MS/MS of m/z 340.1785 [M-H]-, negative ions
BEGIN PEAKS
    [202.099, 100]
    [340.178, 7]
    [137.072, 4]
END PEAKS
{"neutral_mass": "341.1852", "formula": "C18H23N5O2", "fragments": "202.099 C11H12N3O-; 137.072 C7H9N2O-", "smiles": "CCCn1nc(C(=O)Nc2cc(C3CC4CCC3C4)[nH]n2)ccc1=O", "instrument": "Bruker timsTOF Pro 2", "collision_energy": "40 eV", "ccs": "196.5"}
